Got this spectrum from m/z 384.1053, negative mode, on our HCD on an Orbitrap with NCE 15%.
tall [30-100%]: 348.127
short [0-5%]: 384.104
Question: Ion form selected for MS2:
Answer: [M+Cl]-
Question: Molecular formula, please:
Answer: C18H21ClFN3O
Question: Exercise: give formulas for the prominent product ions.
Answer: 348.127 C18H20ClFN3O-
Question: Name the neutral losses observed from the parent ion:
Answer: ClH (hydrogen chloride) to 348.127
Question: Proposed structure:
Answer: Cc1cc(NC(=O)Cc2ccc(F)c(Cl)c2)n(C2CCCCC2)n1
